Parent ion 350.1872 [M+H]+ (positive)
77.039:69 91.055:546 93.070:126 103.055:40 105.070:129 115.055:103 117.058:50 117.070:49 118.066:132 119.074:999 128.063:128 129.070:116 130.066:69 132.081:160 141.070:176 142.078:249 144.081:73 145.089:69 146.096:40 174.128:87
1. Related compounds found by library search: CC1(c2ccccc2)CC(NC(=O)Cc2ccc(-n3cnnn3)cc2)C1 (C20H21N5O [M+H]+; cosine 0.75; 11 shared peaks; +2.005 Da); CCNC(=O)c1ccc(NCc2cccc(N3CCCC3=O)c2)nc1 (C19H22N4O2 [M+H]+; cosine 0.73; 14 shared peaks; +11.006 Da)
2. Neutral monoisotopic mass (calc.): 349.1790
3. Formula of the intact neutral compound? C21H23N3O2
4. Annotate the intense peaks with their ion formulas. 132.081 C9H10N+, 119.074 C8H9N+, 118.066 C8H8N+, 105.070 C8H9+, 91.055 C7H7+
5. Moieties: amide; benzene ring; imidazole
6. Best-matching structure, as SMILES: O=C(COCC1CC1)NCc1ccc(Cn2cnc3ccccc32)cc1
7. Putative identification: N-({4-[(1H-1,3-benzodiazol-1-yl)methyl]phenyl}methyl)-2-(cyclopropylmethoxy)acetamide
8. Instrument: Bruker timsTOF Pro 2
9. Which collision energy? 60 eV
10. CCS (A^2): 194.0
